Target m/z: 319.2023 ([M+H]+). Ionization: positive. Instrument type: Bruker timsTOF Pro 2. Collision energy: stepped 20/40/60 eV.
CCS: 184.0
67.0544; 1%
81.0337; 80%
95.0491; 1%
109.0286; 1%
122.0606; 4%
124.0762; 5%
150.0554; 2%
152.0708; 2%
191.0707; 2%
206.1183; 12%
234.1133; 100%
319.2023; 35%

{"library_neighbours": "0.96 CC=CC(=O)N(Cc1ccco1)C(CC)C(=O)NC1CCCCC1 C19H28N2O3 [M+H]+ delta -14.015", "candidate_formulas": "C11H26N8OS (0.0 ppm), C18H26N2O3 (+2.1 ppm), C13H24F2N6O (-9.2 ppm); 17 CHNOPSFCl formulas within 10 ppm", "formula": "C18H26N2O3", "fragments": "234.1133 C13H16NO3+; 206.1183 C12H16NO2+; 124.0762 C7H10NO+; 122.0606 C7H8NO+; 81.0337 C5H5O+", "neutral_losses": "C5H11N (piperidine) to 234.1133", "smiles": "O=C(c1ccc(CN2CCCCC2)o1)N1CCOC2CCCC21", "name": "rac-1-({5-[(4aR,7aS)-octahydrocyclopenta[b][1,4]oxazine-4-carbonyl]furan-2-yl}methyl)piperidine"}
